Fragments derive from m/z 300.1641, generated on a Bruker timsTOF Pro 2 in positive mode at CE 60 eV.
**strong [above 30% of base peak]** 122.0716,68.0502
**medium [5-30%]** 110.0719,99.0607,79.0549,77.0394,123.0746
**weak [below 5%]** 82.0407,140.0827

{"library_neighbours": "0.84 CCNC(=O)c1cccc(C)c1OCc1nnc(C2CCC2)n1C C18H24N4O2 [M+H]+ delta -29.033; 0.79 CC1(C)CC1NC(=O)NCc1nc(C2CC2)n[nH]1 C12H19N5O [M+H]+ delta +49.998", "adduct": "[M+H]+", "formula": "C13H19F2N5O", "precursor_ion": "C13H20F2N5O+", "smiles": "O=C(NCc1nc(C2CC2)n[nH]1)NC1CCC(F)(F)CC1", "name": "3-[(3-cyclopropyl-1H-1,2,4-triazol-5-yl)methyl]-1-(4,4-difluorocyclohexyl)urea"}
